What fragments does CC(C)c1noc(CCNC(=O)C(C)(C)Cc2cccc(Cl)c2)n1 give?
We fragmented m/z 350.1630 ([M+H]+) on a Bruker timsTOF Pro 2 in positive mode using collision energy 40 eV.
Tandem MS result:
Intense: 125.016. Moderate: 139.032,167.063. Faint: 139.088.
CCS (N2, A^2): 175.7
